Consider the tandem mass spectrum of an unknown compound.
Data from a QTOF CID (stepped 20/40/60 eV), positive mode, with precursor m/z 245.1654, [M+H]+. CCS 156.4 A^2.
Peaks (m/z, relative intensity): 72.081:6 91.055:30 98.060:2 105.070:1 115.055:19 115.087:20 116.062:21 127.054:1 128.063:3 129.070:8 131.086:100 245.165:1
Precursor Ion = C15H21N2O+
Formula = C15H20N2O
Smiles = C=CCN(C)C(=O)NC1CCc2c(C)cccc21
